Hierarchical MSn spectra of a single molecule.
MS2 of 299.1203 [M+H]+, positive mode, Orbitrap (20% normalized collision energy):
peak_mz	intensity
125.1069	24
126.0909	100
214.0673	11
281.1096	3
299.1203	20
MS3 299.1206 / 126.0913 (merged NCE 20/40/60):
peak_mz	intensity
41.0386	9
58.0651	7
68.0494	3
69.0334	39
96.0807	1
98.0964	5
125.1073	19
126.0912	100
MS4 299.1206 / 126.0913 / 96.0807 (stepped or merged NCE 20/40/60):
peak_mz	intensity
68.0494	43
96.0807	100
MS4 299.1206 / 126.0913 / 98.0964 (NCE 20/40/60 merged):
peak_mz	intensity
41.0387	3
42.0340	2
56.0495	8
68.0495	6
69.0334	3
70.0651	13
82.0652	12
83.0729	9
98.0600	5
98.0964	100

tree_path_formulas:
C14H17F2N2O3+, minus C7H5F2NO2 gives C7H12NO+, minus CH2O gives C6H10N+
C14H17F2N2O3+, minus C7H5F2NO2 gives C7H12NO+, minus CO gives C6H12N+
Question: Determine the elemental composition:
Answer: C14H16F2N2O3
Question: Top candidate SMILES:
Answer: CC(CN1CCCC1=O)NC(=O)c1c(F)ccc(O)c1F
Question: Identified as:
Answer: 2,6-difluoro-3-hydroxy-N-[1-(2-oxopyrrolidin-1-yl)propan-2-yl]benzamide
